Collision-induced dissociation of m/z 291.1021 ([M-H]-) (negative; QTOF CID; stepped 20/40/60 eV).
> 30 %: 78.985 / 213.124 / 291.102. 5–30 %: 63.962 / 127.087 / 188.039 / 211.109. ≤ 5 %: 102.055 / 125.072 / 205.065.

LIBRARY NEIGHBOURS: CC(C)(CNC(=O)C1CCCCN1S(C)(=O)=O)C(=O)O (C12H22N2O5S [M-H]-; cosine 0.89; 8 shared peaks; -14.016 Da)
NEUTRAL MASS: 292.1093
CANDIDATE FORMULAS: C11H20N2O5S (+0.3 ppm), C13H17N4O2P (+1.6 ppm), C13H21ClO5 (+5.6 ppm), C8H19ClF2N4O3 (-6.8 ppm); 39 CHNOPSFCl formulas within 10 ppm
FORMULA: C11H20N2O5S
SMILES: CC(CNC(=O)C1CCCCN1S(C)(=O)=O)C(=O)O
